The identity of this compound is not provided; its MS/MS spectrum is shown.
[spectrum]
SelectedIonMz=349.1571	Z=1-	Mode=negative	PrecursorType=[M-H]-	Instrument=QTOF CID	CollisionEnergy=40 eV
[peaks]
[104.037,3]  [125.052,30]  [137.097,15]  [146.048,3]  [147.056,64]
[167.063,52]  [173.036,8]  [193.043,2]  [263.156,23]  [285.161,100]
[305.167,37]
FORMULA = C18H23FN2O4
SMILES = CC(=O)Nc1cc(NC(=O)CC2(CC(=O)O)CCCCC2)ccc1F
